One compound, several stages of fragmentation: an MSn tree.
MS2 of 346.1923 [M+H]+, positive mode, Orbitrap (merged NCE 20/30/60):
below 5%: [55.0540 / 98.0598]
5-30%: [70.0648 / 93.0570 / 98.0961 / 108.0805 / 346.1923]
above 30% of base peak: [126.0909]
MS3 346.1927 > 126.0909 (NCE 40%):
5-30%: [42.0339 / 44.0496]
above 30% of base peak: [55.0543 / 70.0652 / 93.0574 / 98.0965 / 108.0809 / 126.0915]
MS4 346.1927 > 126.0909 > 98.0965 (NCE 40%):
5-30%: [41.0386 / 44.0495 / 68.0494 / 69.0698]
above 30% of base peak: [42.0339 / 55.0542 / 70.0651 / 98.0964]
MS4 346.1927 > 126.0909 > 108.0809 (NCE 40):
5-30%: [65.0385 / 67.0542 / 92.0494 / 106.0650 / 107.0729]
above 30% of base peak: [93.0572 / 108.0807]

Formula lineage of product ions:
C19H25FN3O2+ -(C12H13FN2O)-> C7H12NO+ -(CO)-> C6H12N+
C19H25FN3O2+ -(C12H13FN2O)-> C7H12NO+ -(H2O)-> C7H10N+
1. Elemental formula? C19H24FN3O2
2. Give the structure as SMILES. CN1CCC(C(=O)N2CCCC(c3nc4ccc(F)cc4o3)C2)CC1
3. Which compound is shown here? 6-fluoro-2-[1-(1-methylpiperidine-4-carbonyl)piperidin-3-yl]-1,3-benzoxazole
